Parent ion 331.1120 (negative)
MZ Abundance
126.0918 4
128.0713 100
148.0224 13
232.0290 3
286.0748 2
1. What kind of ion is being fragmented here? [M-H]-
2. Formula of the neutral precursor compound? C17H20N2O3S
3. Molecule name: (2R)-1-[4-(1,3-benzothiazol-2-yl)butanoyl]piperidine-2-carboxylic acid
4. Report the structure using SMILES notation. O=C(O)C1CCCCN1C(=O)CCCc1nc2ccccc2s1
5. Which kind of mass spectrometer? Bruker timsTOF Pro 2
6. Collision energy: 40 eV
7. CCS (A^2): 251.2
